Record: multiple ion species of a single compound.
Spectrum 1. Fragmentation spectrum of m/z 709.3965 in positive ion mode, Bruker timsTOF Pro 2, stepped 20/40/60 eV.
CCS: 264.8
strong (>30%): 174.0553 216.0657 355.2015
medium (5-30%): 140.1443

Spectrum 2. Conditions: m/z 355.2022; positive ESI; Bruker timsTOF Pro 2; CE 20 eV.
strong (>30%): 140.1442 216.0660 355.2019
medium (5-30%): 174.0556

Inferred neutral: 354.1946 from 709.3965 as [2M+H]+; 354.1949 from 355.2022 as [M+H]+
Formula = C21H26N2O3
Fragments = from the [2M+H]+ precursor, 355.2015 C21H27N2O3+, 216.0657 C12H10NO3+, 174.0553 C10H8NO2+, 140.1443 C9H18N+
Smiles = Cc1ccc2c(c1)C(=O)N(CCC(=O)N1CCCC3CCCCC31)C2=O
